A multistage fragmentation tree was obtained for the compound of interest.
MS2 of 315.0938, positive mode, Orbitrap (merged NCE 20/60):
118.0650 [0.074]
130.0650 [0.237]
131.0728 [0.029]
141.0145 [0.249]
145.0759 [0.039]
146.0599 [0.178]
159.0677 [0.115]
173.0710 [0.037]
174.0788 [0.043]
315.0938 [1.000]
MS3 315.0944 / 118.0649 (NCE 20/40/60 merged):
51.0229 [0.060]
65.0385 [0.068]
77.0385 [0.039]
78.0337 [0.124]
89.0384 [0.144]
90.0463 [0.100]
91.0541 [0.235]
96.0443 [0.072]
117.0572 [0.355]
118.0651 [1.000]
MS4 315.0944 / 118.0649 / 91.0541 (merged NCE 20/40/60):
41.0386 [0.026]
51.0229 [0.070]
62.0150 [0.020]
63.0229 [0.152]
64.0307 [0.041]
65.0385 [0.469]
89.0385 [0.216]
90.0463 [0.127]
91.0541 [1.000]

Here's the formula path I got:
C17H13F2N2O2+, minus C9H5F2NO2 gives C8H8N+, minus CHN gives C7H7+
ADDUCT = [M+H]+
FORMULA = C17H12F2N2O2
SMILES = O=C(NCc1ccnc(-c2ccco2)c1)c1c(F)cccc1F
NAME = 2,6-difluoro-N-{[2-(furan-2-yl)pyridin-4-yl]methyl}benzamide
